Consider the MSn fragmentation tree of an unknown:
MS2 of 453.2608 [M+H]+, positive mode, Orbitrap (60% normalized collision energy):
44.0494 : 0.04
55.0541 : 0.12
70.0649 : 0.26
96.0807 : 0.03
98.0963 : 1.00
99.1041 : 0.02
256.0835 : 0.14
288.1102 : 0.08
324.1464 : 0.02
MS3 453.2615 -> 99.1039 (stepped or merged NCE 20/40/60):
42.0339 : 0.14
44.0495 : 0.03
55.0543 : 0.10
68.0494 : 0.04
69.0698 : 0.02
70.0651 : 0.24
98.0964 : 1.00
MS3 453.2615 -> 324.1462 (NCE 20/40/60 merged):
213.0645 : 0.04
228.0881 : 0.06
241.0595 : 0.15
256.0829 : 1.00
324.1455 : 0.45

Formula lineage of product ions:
C24H33N6O3+ -(C18H20N5O3)-> C6H13N+
C24H33N6O3+ -(C7H15NO)-> C17H18N5O2+
{"formula": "C24H32N6O3", "class": "Organoheterocyclic compounds > Imidazopyrimidines > Purines and purine derivatives", "smiles": "COc1cc(OC2CCN(C)CC2)ccc1Nc1ncc2c(n1)n(C1CCCC1)c(=O)n2C"}
